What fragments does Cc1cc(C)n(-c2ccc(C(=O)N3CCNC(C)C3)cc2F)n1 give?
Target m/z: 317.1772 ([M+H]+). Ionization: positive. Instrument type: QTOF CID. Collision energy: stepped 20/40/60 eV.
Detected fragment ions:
strong (>30%): 317.1780 [C17H22FN4O+] 217.0779 [C12H10FN2O+]
medium (5-30%): 189.0826 [C11H10FN2+] 148.0565 [C9H7FN+] 190.0899 [C11H11FN2+]
weak (<5%): 169.0765 [C11H9N2+] 176.0511 [C10H7FNO+] 101.0388 150.0607 [C8H7FN2+] 246.1040 [C13H13FN3O+] 121.0450 162.0715 [C10H9FN+] 128.0498
